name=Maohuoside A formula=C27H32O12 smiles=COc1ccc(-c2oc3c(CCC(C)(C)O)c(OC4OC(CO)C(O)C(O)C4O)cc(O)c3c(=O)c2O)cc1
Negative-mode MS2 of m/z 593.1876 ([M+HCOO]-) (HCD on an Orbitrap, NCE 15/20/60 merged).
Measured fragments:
547.1819  26; 385.1287  100; 370.1047  48; 369.0971  3; 355.0810  3; 312.0630  10; 311.0550  31; 297.0395  9
